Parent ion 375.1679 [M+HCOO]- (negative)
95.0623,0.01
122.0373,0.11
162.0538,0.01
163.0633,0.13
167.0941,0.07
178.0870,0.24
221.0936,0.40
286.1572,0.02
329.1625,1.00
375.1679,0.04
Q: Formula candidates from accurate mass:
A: C17H22N4O3 (+1.5 ppm), C14H23FN4O4 (-1.9 ppm), C15H27N2O4P (-3.5 ppm), C17H25ClF2N2 (+6.9 ppm), C14H26N4O3S (-8.7 ppm); 39 CHNOPSFCl formulas within 10 ppm
Q: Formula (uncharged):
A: C17H22N4O3
Q: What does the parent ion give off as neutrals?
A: CH2O2 (formic acid from the adduct) to 329.1625
Q: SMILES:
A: COc1cccc2c1OCC(NC(=O)NCCc1ccnn1C)C2
Q: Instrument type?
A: Bruker timsTOF Pro 2
Q: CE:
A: 20/40/60 eV combined
Q: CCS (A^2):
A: 197.7
